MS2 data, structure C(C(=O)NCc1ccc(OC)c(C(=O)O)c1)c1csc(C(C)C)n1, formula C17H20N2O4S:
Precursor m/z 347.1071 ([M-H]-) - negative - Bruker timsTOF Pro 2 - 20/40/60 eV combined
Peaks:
347.1081 4
140.0541 100
138.0381 8
124.0226 3
100.0228 8
Ion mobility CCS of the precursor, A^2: 180.7
